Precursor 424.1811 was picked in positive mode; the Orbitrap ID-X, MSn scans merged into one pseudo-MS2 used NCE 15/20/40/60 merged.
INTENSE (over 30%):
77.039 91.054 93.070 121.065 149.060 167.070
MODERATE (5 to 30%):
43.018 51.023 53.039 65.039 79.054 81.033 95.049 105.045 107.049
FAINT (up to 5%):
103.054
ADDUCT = [M+NH4]+
PRECURSOR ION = C17H30NO11+
FORMULA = C17H26O11
RDBE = 5
CLASS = Lipids and lipid-like molecules > Prenol lipids > Terpene glycosides
SMILES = CC(=O)OC1(C)CC(O)C2(O)C=COC(OC3OC(CO)C(O)C(O)C3O)C12
NAME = 8-O-Acetylharpagide
MAIN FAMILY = Lamiaceae
